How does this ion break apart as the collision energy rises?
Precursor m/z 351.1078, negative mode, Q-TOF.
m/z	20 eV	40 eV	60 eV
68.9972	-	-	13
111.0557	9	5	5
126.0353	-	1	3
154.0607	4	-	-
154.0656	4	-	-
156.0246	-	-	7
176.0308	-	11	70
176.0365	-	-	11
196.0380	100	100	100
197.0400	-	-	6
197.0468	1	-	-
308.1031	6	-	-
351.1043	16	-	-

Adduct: [M-H]-. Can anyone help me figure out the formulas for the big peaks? 196.0380 C10H5F3N-; 176.0365 C12H4N2-; 176.0308 C10H4F2N-. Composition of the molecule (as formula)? C16H15F3N4O2. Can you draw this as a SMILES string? NC(=O)N1CCC(NC(=O)c2cnc3ccccc3c2C(F)(F)F)C1.
